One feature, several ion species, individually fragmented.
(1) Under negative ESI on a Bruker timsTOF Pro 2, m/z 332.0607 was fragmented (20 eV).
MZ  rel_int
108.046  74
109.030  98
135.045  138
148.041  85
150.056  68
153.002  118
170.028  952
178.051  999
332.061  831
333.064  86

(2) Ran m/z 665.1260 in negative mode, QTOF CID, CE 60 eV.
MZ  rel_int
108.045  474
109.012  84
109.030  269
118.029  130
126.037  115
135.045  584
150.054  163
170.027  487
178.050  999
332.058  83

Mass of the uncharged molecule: 333.0680 from 332.0607 as [M-H]-; 333.0666 from 665.1260 as [2M-H]-.
{"formula": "C16H15NO5S", "fragments": "from the [M-H]- precursor, 178.051 C9H8NO3-, 170.028 C7H8NO2S-, 153.002 C7H5O2S-, 135.045 C8H7O2-, 109.030 C6H5O2-", "smiles": "O=C(O)CC(NC(=O)C1COc2ccccc2O1)c1cccs1"}
